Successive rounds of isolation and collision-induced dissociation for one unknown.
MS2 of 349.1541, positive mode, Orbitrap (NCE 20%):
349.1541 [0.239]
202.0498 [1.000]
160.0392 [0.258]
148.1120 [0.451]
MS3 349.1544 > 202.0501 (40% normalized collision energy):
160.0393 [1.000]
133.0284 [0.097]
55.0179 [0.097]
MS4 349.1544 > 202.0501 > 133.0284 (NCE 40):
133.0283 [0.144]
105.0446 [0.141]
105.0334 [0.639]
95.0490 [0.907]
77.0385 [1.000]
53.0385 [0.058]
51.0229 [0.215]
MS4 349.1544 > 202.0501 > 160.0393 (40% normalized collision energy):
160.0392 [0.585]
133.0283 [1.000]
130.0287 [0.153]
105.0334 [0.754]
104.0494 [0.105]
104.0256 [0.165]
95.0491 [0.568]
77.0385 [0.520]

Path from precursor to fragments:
C21H21N2O3+ -(C10H13N)-> C11H8NO3+ -(C3H3NO)-> C8H5O2+
C21H21N2O3+ -(C10H13N)-> C11H8NO3+ -(C2H2O)-> C9H6NO2+
Q: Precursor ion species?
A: [M+H]+
Q: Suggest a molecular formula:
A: C21H20N2O3
Q: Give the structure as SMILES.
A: CC1CN(C(=O)CCN2C(=O)c3ccccc3C2=O)Cc2ccccc21
